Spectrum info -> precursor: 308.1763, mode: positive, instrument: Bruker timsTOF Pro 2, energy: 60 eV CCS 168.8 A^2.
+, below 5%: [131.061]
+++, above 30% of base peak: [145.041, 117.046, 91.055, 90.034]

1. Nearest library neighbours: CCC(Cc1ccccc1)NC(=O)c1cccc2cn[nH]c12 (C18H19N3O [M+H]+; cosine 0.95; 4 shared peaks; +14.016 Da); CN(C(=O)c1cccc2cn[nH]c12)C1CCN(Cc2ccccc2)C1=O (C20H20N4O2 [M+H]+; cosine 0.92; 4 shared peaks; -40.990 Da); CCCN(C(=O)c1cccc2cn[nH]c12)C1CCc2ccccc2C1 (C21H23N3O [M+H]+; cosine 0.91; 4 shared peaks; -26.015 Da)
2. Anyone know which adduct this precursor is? [M+H]+
3. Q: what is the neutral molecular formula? C19H21N3O
4. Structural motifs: amide; benzene ring; pyrazole
5. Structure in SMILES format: CCC(Cc1ccccc1)N(C)C(=O)c1cccc2cn[nH]c12
